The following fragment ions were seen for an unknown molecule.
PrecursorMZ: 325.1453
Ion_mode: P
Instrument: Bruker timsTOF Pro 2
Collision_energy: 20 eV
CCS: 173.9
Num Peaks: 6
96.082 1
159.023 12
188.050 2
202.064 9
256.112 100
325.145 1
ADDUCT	[M+H]+
NEUTRAL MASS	324.1368
FORMULA	C13H20N6O2S
SMILES	n1c(C)c(S(=O)(=O)N2CCCC(n3ccnn3)CC2)cn1C
